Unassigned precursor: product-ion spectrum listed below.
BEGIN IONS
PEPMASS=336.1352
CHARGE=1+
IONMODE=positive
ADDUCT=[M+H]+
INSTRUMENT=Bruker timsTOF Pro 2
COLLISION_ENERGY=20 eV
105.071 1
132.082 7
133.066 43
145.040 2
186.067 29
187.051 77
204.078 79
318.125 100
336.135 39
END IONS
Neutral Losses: H2O (water) to 318.125
Formula: C19H17N3O3
Smiles: c1cccc2c1CC(O)C2NC(=O)c1c(-c2ccccn2)noc1C
Name: N-[(1S,2R)-2-hydroxy-2,3-dihydro-1H-inden-1-yl]-5-methyl-3-(pyridin-2-yl)-1,2-oxazole-4-carboxamide
